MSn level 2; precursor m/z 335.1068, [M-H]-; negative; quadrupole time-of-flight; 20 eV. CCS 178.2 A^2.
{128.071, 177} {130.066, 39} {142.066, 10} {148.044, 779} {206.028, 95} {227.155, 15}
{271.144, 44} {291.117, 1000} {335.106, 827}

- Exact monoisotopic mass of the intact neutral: 336.1144
- MolecularFormula: C16H20N2O4S
- Give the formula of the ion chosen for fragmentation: C16H19N2O4S-
- Neutral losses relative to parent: CO2 (carbon dioxide) to 291.117
- Please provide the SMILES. Cc1cc(C#N)cc(C)c1CS(=O)(=O)N1CCCC(C(=O)O)C1
